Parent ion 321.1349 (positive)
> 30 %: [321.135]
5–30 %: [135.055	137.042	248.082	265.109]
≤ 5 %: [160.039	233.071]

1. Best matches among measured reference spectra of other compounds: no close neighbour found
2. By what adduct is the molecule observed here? [M+H]+
3. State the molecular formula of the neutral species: C18H16N4O2
4. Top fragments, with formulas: 265.109 C15H13N4O+; 248.082 C15H10N3O+; 233.071 C15H9N2O+; 135.055 C7H7N2O+
5. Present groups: amide, benzene ring, furan
6. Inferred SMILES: CCC(=O)N1N=C(c2ccco2)CC1c1ccc2nccnc2c1
7. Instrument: Orbitrap ID-X
8. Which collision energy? NCE 20%
